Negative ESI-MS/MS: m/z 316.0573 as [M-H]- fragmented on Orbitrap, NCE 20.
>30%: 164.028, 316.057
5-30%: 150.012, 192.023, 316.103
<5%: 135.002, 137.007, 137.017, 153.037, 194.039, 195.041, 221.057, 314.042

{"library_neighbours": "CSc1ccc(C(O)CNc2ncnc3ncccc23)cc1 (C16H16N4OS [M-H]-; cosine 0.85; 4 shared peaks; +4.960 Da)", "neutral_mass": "317.0657", "formula": "C15H15N3OS2", "rdbe": "10", "smiles": "CSc1ccc(C(O)CNc2ncnc3ccsc23)cc1"}
